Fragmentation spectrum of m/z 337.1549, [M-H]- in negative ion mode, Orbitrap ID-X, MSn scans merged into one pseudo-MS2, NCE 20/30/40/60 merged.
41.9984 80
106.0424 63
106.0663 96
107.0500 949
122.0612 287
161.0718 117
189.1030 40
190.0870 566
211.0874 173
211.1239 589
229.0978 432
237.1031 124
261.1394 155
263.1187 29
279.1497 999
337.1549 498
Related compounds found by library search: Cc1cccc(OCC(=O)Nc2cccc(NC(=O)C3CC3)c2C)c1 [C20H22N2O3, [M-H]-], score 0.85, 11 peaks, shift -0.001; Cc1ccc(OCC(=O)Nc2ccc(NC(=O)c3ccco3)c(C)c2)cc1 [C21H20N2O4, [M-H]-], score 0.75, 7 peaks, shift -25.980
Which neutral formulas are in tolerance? C15H22F4N2O2 (+1.3 ppm), C15H31ClN2S2 (+1.4 ppm), C20H22N2O3 (-2.6 ppm); 23 CHNOPSFCl formulas within 5 ppm
Top-ranked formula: C20H22N2O3
Any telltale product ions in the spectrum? 41.9984 = cyanate
Groups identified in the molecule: amide; benzene ring
Canonical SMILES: Cc1ccc(NC(=O)COc2ccccc2C)cc1NC(=O)C1CC1
